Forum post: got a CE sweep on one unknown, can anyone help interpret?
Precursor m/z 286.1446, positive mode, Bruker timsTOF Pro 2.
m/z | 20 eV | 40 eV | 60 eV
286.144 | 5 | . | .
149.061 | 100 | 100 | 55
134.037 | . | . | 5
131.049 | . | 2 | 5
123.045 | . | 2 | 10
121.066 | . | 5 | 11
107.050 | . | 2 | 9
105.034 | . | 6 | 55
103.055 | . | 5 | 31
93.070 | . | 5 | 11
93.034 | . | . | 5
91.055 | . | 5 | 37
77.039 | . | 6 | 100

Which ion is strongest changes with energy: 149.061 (C9H9O2+) at the low end, 77.039 (C6H5+) at the high end.
1. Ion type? [M+H]+
2. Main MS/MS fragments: 149.061 C9H9O2+, 121.066 C8H9O+, 105.034 C7H5O+, 103.055 C8H7+, 93.070 C7H9+, 91.055 C7H7+, 77.039 C6H5+
3. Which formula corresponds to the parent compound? C17H19NO3
4. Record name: [3-({[(2,3-dihydro-1,4-benzodioxin-5-yl)methyl]amino}methyl)phenyl]methanol
5. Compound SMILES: OCc1cccc(CNCc2cccc3c2OCCO3)c1
